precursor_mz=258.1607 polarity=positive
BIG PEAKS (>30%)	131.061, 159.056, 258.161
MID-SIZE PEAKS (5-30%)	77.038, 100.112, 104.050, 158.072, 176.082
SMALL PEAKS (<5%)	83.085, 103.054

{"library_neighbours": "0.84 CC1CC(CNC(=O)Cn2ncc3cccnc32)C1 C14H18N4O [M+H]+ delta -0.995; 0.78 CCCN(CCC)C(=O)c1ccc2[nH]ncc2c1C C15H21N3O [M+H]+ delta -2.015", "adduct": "[M+H]+", "formula": "C15H19N3O", "precursor_ion": "C15H20N3O+", "diagnostic_ions": "77.038 = phenyl", "groups": "amide; benzene ring; pyrazole", "smiles": "O=C(Cc1n[nH]c2ccccc12)NC1CCCCC1", "instrument": "Bruker timsTOF Pro 2", "collision_energy": "20/40/60 eV combined", "ccs": "165.5"}
